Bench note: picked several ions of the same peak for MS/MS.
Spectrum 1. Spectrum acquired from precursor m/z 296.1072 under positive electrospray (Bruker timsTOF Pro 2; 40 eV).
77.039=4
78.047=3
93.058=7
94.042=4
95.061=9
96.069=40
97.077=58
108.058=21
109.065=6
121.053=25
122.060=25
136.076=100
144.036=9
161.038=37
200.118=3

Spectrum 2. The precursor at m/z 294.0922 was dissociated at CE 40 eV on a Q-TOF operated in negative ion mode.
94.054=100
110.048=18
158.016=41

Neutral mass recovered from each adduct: 295.0999 from 296.1072 as [M+H]+, 295.0995 from 294.0922 as [M-H]-.
{"formula": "C13H17N3O3S", "fragments": "from the [M-H]- precursor, 94.054 C5H6N2-", "smiles": "COc1ccc(N(C)S(=O)(=O)c2c(C)n[nH]c2C)cc1", "name": "N-(4-methoxyphenyl)-N,3,5-trimethyl-1H-pyrazole-4-sulfonamide"}
